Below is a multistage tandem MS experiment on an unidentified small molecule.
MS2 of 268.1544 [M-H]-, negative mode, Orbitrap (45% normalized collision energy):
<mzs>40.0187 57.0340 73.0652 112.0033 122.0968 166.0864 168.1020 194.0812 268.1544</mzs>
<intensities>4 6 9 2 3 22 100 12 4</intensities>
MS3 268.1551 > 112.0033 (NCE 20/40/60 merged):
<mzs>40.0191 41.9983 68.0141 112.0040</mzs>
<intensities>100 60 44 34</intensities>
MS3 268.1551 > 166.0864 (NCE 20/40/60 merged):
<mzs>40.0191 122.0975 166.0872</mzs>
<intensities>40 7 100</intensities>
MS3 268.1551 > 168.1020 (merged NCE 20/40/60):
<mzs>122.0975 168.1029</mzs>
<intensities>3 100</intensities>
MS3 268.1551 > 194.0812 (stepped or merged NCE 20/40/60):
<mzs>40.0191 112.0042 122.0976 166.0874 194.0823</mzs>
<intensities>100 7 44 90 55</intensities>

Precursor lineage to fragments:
C14H22NO4- -(C10H20O)-> C4H2NO3-
C14H22NO4- -(C5H10O2)-> C9H12NO2-
C14H22NO4- -(C5H8O2)-> C9H14NO2-
C14H22NO4- -(C4H10O)-> C10H12NO3-
1. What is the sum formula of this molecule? C14H23NO4
2. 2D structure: CC(C)(C)OC(=O)N1CC2(CCCC2)CC1C(=O)O
